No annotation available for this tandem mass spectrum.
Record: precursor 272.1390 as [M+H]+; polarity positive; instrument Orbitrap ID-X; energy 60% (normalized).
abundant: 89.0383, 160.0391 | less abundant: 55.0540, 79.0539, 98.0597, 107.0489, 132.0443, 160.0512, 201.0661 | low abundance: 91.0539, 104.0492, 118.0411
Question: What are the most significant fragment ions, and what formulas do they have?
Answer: 201.0661 C11H9N2O2+, 132.0443 C8H6NO+, 107.0489 C7H7O+, 104.0492 C7H6N+, 98.0597 C5H8NO+, 89.0383 C7H5+, 79.0539 C6H7+, 55.0540 C4H7+
Question: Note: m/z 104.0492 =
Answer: C7H6N+
Question: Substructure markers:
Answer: 91.0539 = benzyl/tropylium
Question: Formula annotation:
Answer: C15H17N3O2
Question: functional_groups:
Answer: amide; benzene ring; pyrrolidine
Question: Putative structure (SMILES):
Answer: Cc1nnc(Cc2ccc(C(=O)N3CCCC3)cc2)o1
